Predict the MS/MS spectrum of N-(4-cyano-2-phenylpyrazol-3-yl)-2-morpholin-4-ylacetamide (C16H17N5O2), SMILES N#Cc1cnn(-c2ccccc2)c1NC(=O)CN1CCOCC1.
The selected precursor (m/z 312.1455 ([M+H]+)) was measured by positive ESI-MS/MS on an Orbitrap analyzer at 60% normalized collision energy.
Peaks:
{"ions": [[56.0493, 12], [70.0648, 13], [72.0804, 6], [100.0754, 100]]}
